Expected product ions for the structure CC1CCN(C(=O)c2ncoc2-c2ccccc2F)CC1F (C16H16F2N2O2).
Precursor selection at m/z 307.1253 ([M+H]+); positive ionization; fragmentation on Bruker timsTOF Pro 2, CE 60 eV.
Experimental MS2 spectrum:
75.0229:0.02 95.0293:0.23 107.0294:0.42 123.0245:0.96 134.0405:1.00
162.0358:0.03 190.0305:0.02
Collision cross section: 161.2
